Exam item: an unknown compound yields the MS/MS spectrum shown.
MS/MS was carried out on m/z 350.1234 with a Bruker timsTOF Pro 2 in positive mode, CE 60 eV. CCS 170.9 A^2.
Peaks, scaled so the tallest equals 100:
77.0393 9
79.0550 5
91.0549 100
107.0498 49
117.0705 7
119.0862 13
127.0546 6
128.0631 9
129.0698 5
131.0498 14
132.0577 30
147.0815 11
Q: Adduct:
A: [M+H]+
Q: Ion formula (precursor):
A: C16H15F3N5O+
Q: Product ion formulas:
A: 147.0815 C10H11O+, 131.0498 C9H7O+, 129.0698 C10H9+, 127.0546 C10H7+, 107.0498 C7H7O+
Q: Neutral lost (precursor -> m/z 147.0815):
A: C6H4F3N5
Q: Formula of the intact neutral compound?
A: C16H14F3N5O
Q: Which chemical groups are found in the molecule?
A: aniline nitrogen; benzene ring; pyrimidine; trifluoromethyl
Q: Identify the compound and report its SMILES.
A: FC(F)(F)c1cc(NCC2CCOc3ccccc32)n2ncnc2n1
